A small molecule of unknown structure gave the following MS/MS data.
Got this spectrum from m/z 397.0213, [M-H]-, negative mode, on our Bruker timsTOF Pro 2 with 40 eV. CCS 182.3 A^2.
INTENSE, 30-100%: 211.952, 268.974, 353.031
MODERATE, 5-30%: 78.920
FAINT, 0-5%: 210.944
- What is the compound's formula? C16H16BrFN2O4
- Propose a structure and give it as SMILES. O=C(O)CN(C(=O)c1cc2c(F)cc(Br)cc2[nH]1)C1CCOCC1
- Name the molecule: 2-[1-(6-bromo-4-fluoro-1H-indol-2-yl)-N-(oxan-4-yl)formamido]acetic acid
